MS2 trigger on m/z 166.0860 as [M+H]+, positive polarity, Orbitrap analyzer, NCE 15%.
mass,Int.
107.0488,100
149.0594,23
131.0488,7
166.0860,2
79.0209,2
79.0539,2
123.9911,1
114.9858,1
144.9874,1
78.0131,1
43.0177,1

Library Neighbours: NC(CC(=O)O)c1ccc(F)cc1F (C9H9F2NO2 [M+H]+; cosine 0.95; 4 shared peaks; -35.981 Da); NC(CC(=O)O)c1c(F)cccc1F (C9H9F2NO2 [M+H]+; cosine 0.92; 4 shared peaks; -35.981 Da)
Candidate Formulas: C9H11NO2 (-1.5 ppm), C4H12ClN5 (+3.6 ppm)
Formula: C9H11NO2
Fragments: 149.0594 C9H9O2+, 131.0488 C9H7O+
Class: Organic acids and derivatives > Carboxylic acids and derivatives
Smiles: NC(CC(=O)O)c1ccccc1
